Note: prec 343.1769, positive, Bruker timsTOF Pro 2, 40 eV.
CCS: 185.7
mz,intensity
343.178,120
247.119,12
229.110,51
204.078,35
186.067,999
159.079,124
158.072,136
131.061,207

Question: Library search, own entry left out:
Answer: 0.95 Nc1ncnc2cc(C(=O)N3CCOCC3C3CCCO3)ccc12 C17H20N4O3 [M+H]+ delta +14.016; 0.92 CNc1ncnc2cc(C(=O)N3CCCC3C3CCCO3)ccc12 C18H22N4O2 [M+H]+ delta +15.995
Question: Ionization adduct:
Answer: [M+H]+
Question: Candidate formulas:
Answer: C18H22N4O3 (+1.3 ppm), C16H24F2N4S (+1.9 ppm), C10H26N6O5S (+3.2 ppm), C15H29ClF2N2S (-3.5 ppm), C13H28FN2O5P (-6.9 ppm); 49 CHNOPSFCl formulas within 10 ppm
Question: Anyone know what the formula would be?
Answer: C18H22N4O3
Question: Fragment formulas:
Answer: 186.067 C10H8N3O+; 158.072 C9H8N3+; 131.061 C8H7N2+
Question: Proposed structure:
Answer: C1COCC(C2CCCO2)N1C(=O)c1ccc2c(NC)ncnc2c1
